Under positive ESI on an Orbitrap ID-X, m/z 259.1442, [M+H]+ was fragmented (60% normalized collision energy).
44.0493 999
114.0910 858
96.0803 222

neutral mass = 258.1368
formula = C15H18N2O2
fragments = 114.0910 C6H12NO+; 96.0803 C6H10N+; 44.0493 C2H6N+
smiles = OC1CCN(Cc2cc(-c3ccccc3)on2)CC1
